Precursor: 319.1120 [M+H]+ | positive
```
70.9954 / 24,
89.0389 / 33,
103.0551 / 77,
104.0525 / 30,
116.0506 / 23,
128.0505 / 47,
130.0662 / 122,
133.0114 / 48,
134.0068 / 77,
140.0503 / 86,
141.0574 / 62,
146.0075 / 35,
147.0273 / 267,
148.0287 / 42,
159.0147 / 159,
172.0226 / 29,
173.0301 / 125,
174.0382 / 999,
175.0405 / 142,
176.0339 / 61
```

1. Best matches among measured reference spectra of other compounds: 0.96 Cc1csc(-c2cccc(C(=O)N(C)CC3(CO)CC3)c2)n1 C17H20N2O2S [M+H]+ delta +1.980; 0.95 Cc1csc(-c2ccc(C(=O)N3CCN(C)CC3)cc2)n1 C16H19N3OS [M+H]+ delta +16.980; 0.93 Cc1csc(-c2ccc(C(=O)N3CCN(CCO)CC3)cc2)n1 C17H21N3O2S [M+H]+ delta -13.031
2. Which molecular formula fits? C16H18N2O3S
3. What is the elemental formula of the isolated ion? C16H19N2O3S+
4. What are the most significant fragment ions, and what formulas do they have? 174.0382 C10H8NS+, 173.0301 C10H7NS+, 159.0147 C9H5NS+
5. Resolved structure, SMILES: C(=O)(O)CN(CCC)C(=O)c1cccc(-c2nc(C)cs2)c1
6. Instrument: Bruker timsTOF Pro 2
7. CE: 60 eV
8. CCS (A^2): 171.7
